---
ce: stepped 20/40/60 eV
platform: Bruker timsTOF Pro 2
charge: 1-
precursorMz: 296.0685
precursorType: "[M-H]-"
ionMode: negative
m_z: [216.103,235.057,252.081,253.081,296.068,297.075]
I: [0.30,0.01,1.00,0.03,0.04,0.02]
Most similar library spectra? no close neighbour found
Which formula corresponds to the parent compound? C14H16ClNO4
Determine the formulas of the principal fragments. 252.081 C13H15ClNO2-, 216.103 C13H14NO2-
Functional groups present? carboxylic acid; amide; methoxy; benzene ring; aryl chloride
SMILES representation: COC1(CC(=O)Nc2ccc(Cl)c(C(=O)O)c2)CCC1
